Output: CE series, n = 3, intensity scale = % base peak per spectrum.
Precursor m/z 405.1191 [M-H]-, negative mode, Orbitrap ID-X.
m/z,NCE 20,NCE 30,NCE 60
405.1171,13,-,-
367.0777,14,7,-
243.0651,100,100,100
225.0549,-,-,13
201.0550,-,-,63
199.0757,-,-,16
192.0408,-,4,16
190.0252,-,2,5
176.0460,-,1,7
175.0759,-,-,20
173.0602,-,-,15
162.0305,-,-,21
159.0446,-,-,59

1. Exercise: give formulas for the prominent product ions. 243.0651 C14H11O4-; 225.0549 C14H9O3-; 201.0550 C12H9O3-; 199.0757 C13H11O2-; 173.0602 C11H9O2-; 159.0446 C10H7O2-
2. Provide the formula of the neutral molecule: C20H22O9
3. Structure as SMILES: C1(O)C(Oc2cc(O)cc(C=Cc3ccc(O)c(O)c3)c2)OC(CO)C(O)C1O
4. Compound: Astringin
